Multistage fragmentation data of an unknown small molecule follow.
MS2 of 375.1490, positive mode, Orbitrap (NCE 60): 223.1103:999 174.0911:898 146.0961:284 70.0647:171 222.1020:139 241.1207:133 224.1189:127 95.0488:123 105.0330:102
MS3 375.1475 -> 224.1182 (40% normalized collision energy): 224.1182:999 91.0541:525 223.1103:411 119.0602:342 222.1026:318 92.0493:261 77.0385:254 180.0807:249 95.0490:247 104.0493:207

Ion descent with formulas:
C18H23N4O3S+ -(C4H9NO3S)-> C14H14N3+
1. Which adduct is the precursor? [M+H]+
2. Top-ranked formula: C18H22N4O3S
3. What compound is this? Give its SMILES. Cc1c(NC(=O)c2ccc(S(=O)(=O)N3CCCC3)cc2)n[nH]c1C1CC1
